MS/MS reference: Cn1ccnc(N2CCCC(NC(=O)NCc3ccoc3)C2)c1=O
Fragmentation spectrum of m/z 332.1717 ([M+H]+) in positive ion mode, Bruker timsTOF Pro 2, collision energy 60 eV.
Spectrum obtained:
big peaks (>30%): 164.082 [C8H10N3O+]
mid-size peaks (5-30%): 81.035 [C5H5O+], 83.061 [C4H7N2+], 109.041 [C5H5N2O+], 111.057 [C5H7N2O+], 136.087 [C7H10N3+], 138.067 [C6H8N3O+], 150.066 [C7H8N3O+], 192.113 [C10H14N3O+]
small peaks (<5%): 80.050 [C5H6N+], 82.066 [C5H8N+], 95.061 [C5H7N2+], 119.061 [C7H7N2+], 121.064, 125.060, 126.066 [C5H8N3O+], 136.052 [C6H6N3O+], 137.073 [C7H9N2O+], 148.064, 149.059
CCS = 176.5
